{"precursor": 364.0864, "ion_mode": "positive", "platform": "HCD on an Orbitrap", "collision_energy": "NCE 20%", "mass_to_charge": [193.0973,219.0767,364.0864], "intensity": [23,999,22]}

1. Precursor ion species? [M+H]+
2. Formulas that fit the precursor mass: C9H17Cl2F2N7O2 (+0.7 ppm), C17H15ClFN3O3 (+1.4 ppm), C15H11F6N3O (-4.2 ppm), C20H14ClN3O2 (+4.6 ppm); 54 CHNOPSFCl formulas within 5 ppm
3. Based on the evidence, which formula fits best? C17H15ClFN3O3
4. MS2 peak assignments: 219.0767 C11H11N2O3+
5. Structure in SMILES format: COc1ccc(C(=O)Nc2cccc(F)c2Cl)cc1N1CCNC1=O
